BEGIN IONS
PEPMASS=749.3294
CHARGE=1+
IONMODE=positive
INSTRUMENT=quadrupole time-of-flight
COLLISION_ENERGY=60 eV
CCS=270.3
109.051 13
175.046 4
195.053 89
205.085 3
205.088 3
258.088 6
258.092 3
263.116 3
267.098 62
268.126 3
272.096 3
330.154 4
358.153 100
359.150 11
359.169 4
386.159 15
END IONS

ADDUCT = [2M+Na]+
FORMULA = C20H21N5O2
FRAGMENTS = 386.159 C20H21N5NaO2+; 109.051 C4H5N4+
SMILES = CN(C)C(=O)Cn1cc(C(=O)Nc2ccccc2Cc2ccccc2)nn1
